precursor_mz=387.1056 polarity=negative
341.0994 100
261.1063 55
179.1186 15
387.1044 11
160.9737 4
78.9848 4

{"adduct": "[M+HCOO]-", "neutral_mass": "342.1072", "formula": "C15H22N2O3S2", "smiles": "CS(=O)(=O)c1ccc(CNC(=O)NCC2CCCC23CC3)s1", "instrument": "Bruker timsTOF Pro 2", "collision_energy": "20 eV", "ccs": "192.7"}
